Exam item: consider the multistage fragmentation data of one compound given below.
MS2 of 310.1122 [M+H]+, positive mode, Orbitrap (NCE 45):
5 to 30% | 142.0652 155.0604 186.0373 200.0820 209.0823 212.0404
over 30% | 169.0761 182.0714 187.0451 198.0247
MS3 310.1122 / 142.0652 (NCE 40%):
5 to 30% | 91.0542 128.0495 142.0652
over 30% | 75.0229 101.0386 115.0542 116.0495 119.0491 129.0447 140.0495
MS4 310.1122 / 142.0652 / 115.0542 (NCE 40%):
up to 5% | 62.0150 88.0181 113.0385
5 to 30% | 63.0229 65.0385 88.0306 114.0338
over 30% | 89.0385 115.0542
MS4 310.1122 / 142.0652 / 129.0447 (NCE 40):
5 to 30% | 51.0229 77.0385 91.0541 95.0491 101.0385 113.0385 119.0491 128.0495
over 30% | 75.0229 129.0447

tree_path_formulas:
C16H16N5S+, minus C6H8N4S gives C10H8N+, minus CHN gives C9H7+
Neutral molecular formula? C16H15N5S
Structure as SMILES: Cc1cc(-c2nn3c(C(C)C)nnc3s2)c2ccccc2n1
